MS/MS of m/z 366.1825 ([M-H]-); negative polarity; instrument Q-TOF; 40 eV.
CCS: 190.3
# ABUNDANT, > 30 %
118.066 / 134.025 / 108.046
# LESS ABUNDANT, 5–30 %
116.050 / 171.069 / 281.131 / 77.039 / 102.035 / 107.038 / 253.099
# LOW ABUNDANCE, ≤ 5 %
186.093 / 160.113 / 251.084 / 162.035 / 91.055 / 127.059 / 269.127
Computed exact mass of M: 367.1896. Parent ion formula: C21H24N3O3-. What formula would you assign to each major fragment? 171.069 C11H9NO-, 134.025 C7H4NO2-, 118.066 C8H8N-, 116.050 C8H6N-, 108.046 C6H6NO-. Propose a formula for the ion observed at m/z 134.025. C7H4NO2-. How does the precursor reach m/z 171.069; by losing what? C10H15N2O2. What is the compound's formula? C21H25N3O3. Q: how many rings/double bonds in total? 11. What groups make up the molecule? amide; tertiary amine; benzene ring. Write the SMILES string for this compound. CCOc1ccccc1NC(=O)C(c1ccccc1)N1CC(C)(C(N)=O)C1.
